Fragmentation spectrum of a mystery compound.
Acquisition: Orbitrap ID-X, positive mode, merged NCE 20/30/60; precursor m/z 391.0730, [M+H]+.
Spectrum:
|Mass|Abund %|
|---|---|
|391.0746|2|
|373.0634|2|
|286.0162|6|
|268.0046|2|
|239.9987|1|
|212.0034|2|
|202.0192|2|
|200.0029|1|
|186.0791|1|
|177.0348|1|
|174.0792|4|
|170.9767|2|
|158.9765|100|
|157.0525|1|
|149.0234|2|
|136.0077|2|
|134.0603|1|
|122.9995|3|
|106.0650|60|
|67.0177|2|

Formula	C18H16Cl2N4O2
Smiles	n1(Cc2ccc(Cl)c(Cl)c2)nnc(C(=O)Nc2ccc(CO)cc2)c1C
Name	SCD inhibitor 1
